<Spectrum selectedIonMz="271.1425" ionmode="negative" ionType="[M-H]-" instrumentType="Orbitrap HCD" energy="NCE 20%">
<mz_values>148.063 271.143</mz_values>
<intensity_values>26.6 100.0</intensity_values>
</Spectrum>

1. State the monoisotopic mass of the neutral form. 272.1498
2. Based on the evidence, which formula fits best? C12H16N8
3. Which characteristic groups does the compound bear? pyrimidine
4. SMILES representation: Cc1cc(NCCc2nnc(C)n2C)n2ncnc2n1
